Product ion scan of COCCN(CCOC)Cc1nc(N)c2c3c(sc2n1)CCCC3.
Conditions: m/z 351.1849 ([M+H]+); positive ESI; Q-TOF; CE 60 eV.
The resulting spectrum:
{m=160.022;h=67 m=163.034;h=39 m=176.053;h=42 m=177.048;h=35 m=189.049;h=56 m=191.064;h=64 m=201.049;h=71 m=218.076;h=100}
